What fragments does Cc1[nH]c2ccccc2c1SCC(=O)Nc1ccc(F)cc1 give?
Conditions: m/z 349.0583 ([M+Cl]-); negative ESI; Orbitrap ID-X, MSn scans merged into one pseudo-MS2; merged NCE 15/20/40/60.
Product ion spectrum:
s (above 30% of base peak): [161.030 [C9H7NS-]	313.082 [C17H14FN2OS-]]
m (5-30%): [110.041 [C6H5FN-]	130.066 [C9H8N-]	142.066	160.023 [C9H6NS-]	168.045	279.094]
w (below 5%): [41.003 [C2HO-]	129.058 [C9H7N-]	184.024 [C8H7FNOS-]]
